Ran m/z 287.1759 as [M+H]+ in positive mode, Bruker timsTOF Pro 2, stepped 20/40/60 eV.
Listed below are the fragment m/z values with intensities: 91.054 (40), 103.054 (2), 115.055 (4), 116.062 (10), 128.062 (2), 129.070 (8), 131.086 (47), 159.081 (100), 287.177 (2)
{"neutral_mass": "286.1681", "fragments": "159.081 C11H11O+; 131.086 C10H11+; 129.070 C10H9+; 116.062 C9H8+; 91.054 C7H7+", "diagnostic_ions": "91.054 = benzyl/tropylium", "formula": "C17H22N2O2", "rdbe": "8", "smiles": "CC1(CNC(=O)c2cccc3c2CCCC3)CCC(=O)N1"}
